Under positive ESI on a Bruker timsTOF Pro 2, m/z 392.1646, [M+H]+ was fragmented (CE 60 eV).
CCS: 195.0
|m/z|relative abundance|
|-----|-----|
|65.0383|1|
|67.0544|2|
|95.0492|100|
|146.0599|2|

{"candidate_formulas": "C11H27ClFN7O3S (+1.2 ppm), C19H25N3O4S (+1.9 ppm), C16H29ClF3NO2S (+3.5 ppm), C13H30ClN3O6S (+7.5 ppm); 105 CHNOPSFCl formulas within 10 ppm", "formula": "C19H25N3O4S", "fragments": "95.0492 C6H7O+", "smiles": "Cc1ccc(CN(CCN(C)C)S(=O)(=O)c2ccc3c(c2)CCC(=O)N3)o1"}
